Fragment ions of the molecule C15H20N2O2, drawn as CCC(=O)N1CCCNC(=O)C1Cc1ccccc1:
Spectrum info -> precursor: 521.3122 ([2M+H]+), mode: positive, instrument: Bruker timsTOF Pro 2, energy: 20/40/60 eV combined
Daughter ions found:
114.0921	374	C6H12NO+
132.0816	39	C9H10N+
134.0979	162	C9H12N+
177.1386	94	C11H17N2+
205.1353	203	C12H17N2O+
216.1392	20	C14H18NO+
233.1654	262	C14H21N2O+
261.1607	999	C15H21N2O2+
